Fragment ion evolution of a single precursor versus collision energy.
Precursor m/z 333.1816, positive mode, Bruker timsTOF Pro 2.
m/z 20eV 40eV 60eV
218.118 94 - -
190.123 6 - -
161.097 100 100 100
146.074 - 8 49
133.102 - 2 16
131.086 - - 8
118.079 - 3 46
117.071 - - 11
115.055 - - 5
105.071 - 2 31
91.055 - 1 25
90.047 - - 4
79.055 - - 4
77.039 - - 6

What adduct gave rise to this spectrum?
[M+H]+
Which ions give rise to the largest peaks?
218.118 C13H16NO2+, 161.097 C11H13O+, 146.074 C10H10O+, 133.102 C10H13+, 118.079 C9H10+, 117.071 C9H9+
Molecular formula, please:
C18H24N2O4
What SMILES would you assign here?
N(C(=O)CNC(=O)c1ccc(C(C)(C)C)cc1)C1CC(C)OC1=O
